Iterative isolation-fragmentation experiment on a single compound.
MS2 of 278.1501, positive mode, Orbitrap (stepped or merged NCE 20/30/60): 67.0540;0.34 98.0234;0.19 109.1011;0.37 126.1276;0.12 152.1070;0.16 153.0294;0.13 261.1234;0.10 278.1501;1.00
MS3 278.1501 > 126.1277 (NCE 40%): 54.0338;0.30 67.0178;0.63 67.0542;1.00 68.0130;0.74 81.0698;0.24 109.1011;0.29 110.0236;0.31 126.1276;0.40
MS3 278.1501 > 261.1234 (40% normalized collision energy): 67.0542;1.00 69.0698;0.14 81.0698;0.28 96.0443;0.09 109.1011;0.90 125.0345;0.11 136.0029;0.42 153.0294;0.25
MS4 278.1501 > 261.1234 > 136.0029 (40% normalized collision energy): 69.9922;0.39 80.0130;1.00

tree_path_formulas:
C14H20N3O3+ -(C6H4N2O3)-> C8H16N+
C14H20N3O3+ -(H3N)-> C14H17N2O3+ -(C8H15N)-> C6H2NO3+
adduct: [M+H]+
formula: C14H19N3O3
smiles: CC1(C)CC2CN(C(=O)Cc3cc(=O)[nH]c(=O)[nH]3)CC21
